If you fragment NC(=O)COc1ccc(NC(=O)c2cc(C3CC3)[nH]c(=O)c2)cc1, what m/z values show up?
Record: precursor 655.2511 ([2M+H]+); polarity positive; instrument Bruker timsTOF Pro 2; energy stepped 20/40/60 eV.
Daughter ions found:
M/Z,rel_int,Annotation
162.0567,0.03,C9H8NO2+
242.1284,0.03,
271.1082,0.10,C15H15N2O3+
283.1083,0.07,C16H15N2O3+
311.1018,0.04,C17H15N2O4+
328.1295,1.00,C17H18N3O4+
